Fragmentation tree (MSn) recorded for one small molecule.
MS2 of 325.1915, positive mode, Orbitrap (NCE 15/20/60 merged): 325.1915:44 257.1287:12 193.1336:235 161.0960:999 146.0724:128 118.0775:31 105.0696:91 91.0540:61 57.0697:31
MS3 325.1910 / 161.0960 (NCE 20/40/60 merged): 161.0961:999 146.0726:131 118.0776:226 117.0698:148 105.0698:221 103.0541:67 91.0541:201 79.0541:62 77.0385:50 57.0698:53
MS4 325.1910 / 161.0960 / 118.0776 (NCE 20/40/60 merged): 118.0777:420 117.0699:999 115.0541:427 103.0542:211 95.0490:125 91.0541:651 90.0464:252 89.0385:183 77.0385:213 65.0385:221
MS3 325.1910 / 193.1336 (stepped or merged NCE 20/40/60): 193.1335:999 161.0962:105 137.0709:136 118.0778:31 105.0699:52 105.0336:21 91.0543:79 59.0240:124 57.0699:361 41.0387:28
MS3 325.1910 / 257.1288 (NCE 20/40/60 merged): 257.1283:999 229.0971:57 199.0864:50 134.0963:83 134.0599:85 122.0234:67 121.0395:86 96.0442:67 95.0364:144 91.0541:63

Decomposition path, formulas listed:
C20H25N2O2+, minus C9H12N2O gives C11H13O+, minus C2H3O gives C9H10+
C20H25N2O2+, minus C9H8O gives C11H17N2O+
ADDUCT: [M+H]+
FORMULA: C20H24N2O2
SMILES: CC(C)(C)c1ccc(C(=O)NNC(=O)CCc2ccccc2)cc1
